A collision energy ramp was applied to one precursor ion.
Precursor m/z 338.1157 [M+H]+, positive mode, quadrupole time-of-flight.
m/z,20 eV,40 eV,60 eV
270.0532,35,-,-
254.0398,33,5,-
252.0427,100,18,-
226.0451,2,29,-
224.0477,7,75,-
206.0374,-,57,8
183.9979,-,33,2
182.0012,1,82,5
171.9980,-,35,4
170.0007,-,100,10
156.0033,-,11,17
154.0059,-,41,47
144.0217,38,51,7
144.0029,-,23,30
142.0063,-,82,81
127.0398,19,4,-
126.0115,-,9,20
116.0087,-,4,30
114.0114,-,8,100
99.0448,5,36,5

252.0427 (C12H11ClNO3+) is most intense at low collision energy but is overtaken by 114.0114 (C5H5ClN+) at high collision energy.
Question: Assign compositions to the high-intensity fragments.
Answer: 270.0532 C12H13ClNO4+, 252.0427 C12H11ClNO3+, 224.0477 C11H11ClNO2+, 206.0374 C11H9ClNO+, 182.0012 C8H5ClNO2+, 170.0007 C7H5ClNO2+, 154.0059 C7H5ClNO+, 144.0217 C6H7ClNO+
Question: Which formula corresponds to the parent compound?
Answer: C17H20ClNO4
Question: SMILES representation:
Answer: O=C(O)C1CC(C(=O)Nc2cc(Cl)ccc2OC2CCCC2)C1
